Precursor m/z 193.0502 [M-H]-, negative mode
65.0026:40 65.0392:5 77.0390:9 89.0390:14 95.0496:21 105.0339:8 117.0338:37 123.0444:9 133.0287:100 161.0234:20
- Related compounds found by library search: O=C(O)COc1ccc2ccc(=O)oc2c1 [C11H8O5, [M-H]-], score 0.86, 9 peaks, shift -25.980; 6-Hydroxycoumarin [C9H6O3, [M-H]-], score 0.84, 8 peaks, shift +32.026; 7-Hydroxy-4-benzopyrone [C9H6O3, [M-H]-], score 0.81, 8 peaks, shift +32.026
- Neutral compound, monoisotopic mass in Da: 194.0579
- Candidate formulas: C8H12F2OS (-1.1 ppm), C5H11ClN4O2 (+2.2 ppm), C10H10O4 (-2.2 ppm), C11H11FS (+4.8 ppm)
- So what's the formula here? C10H10O4
- Characteristic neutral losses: CH4O (methanol) to 161.0234
- Name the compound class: Phenylpropanoids and polyketides > Cinnamic acids and derivatives
- Biosynthesis-based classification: Shikimates and Phenylpropanoids; Phenylpropanoids (C6-C3)
- Compound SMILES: COC(=O)C=Cc1cc(O)ccc1O
- Which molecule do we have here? Methyl 2,5-dihydroxycinnamate
- Reported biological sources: Murraya paniculata, Azadirachta indica
- Which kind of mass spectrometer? Orbitrap ID-X
- Energy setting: NCE 60%
